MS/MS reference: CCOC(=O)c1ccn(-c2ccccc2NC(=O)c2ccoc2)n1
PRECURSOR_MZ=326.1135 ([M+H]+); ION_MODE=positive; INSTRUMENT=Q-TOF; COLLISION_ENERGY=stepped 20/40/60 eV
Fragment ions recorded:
95.013 100 = C5H3O2+, 168.057 4 = C10H6N3+, 181.076 3 = C12H9N2+, 186.066 3 = C10H8N3O+, 206.072 4 = C13H8N3+, 207.080 10, 208.086 9 = C13H10N3+, 236.082 23 = C14H10N3O+, 262.061 7 = C15H8N3O2+, 280.072 15 = C15H10N3O3+, 308.103 5 = C17H14N3O3+, 326.114 6 = C17H16N3O4+
CCS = 172.1
